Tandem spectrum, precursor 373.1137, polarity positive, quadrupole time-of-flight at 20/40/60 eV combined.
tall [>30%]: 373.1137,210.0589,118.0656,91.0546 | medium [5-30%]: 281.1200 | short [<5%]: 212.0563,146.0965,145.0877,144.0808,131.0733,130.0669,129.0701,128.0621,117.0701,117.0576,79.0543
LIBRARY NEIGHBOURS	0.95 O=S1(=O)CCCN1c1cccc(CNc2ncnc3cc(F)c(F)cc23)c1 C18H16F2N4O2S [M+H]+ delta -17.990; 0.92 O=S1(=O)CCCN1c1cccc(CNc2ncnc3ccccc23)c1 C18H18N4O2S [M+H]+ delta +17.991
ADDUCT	[M+H]+
CANDIDATE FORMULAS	C9H19F2N8O2PS (+1.8 ppm), C18H17FN4O2S (+2.1 ppm), C11H18F2N4O8 (-7.6 ppm), C17H22Cl2F4 (+7.9 ppm), C18H14F2N4O3 (+8.1 ppm); 131 CHNOPSFCl formulas within 10 ppm
FORMULA	C18H17FN4O2S
GROUPS	aniline nitrogen; sulfonamide; benzene ring; pyrimidine; aryl fluoride
SMILES	C1CCS(=O)(=O)N1c1cccc(CNc2ncnc3ccc(F)cc23)c1
